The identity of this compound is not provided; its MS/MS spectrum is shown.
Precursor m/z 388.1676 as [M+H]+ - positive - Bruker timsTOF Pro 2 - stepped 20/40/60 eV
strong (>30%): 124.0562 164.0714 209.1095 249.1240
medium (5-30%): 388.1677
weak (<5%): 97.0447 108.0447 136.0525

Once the [M+H]+ adduct is accounted for, M = 388.1676 - 1.0073 = 387.1603 Da.
Accurate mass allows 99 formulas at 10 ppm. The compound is C20H22FN3O4 (+2.3 ppm, 11 rings plus double bonds).
Here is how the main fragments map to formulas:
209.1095 C11H14FN2O+, loss of C9H9NO3
124.0562 C7H7FN+, loss of C13H16N2O4
Note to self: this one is C(C(=O)Nc1ccc2c(c1)OCCO2)N(CC)CC(=O)Nc1ccc(F)cc1, C20H22FN3O4.
